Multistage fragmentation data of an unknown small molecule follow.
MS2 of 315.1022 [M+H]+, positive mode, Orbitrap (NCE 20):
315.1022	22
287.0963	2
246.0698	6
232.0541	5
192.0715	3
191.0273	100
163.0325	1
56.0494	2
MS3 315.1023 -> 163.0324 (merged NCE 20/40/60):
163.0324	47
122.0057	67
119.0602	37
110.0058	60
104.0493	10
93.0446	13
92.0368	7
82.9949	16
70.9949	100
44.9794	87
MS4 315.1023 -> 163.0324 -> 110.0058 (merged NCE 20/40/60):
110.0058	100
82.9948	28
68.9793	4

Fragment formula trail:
C14H15N6OS+ -(C6H8N4O)-> C8H7N2S+ -(C3H3N)-> C5H4NS+
Formula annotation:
C14H14N6OS
SMILES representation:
c1(C)nc(-n2cccc2)sc1C(=O)N1CC(n2ccnn2)C1
